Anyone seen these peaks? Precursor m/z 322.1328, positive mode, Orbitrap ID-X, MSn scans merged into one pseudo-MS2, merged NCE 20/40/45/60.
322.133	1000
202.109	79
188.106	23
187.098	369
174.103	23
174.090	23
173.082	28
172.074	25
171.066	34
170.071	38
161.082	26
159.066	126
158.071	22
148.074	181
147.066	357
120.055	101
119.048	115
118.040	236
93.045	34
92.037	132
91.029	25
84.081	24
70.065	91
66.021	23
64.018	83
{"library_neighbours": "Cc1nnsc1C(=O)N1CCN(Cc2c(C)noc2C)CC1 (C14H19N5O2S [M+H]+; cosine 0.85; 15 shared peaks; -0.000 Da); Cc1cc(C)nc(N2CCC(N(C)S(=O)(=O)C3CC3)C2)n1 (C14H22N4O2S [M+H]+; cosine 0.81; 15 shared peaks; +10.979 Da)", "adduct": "[M+H]+", "formula": "C14H19N5O2S", "fragments": "187.098 C10H11N4+, 147.066 C7H7N4+, 118.040 C6H4N3+", "diagnostic_ions": "70.065 = pyrrolinium (proline/pyrrolidine immonium)", "smiles": "CN(C1CCN(c2ncnc3[nH]ccc23)C1)S(=O)(=O)C1CC1"}
